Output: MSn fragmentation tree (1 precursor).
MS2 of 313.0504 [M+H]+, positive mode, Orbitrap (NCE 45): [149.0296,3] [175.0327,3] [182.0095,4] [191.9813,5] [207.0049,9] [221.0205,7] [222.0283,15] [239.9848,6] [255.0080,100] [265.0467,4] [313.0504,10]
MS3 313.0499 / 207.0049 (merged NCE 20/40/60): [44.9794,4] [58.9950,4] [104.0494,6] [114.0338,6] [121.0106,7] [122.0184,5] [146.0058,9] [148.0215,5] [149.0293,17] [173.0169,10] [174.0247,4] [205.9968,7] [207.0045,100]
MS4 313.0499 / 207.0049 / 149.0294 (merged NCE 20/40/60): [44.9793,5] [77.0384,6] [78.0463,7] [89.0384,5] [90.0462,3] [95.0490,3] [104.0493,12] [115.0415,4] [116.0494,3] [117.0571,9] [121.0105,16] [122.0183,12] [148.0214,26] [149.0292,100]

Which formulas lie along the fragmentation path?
C13H17N2OS3+, minus C4H10OS gives C9H7N2S2+
FORMULA: C13H16N2OS3
SMILES: CSc1nc(SC)c2c3c(sc2n1)COC(C)(C)C3
